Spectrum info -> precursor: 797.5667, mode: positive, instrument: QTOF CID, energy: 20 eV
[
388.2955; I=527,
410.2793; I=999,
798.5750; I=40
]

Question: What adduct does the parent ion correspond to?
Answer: [2M+Na]+
Question: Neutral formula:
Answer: C23H37N3O2
Question: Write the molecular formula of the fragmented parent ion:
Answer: C46H74N6NaO4+
